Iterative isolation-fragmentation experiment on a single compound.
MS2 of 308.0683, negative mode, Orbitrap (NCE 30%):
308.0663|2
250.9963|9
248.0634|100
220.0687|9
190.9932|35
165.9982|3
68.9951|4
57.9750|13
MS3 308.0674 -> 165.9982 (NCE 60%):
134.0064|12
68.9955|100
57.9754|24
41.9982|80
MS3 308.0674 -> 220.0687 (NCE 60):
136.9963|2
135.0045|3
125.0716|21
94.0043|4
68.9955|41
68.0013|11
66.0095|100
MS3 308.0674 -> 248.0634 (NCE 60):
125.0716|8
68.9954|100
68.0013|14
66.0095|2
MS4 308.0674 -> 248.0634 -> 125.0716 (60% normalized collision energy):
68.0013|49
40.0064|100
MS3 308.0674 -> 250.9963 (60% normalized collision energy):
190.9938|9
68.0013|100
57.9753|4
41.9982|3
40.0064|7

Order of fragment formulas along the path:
C11H13F3N3O2S- -(FH5O2S)-> C11H8F2N3-
C11H13F3N3O2S- -(C2H4S)-> C9H9F3N3O2-
Q: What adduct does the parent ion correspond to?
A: [M-H]-
Q: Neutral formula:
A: C11H14F3N3O2S
Q: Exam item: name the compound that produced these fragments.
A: 2,2-dimethyl-N-[5-oxo-6-(trifluoromethyl)-2,3,5,6-tetrahydroimidazo[2,1-b][1,3]thiazol-6-yl]propanamide
Q: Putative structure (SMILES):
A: CC(C)(C)C(=O)NC1(C(F)(F)F)N=C2SCCN2C1=O
